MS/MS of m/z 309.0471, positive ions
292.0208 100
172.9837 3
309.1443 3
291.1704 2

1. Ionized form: [M+H]+
2. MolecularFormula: C12H12N4O2S2
3. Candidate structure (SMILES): c1(C#N)c(NC(=O)CSc2nnc(C)s2)oc(C)c1C
4. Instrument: Orbitrap ID-X
5. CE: 15% (normalized)
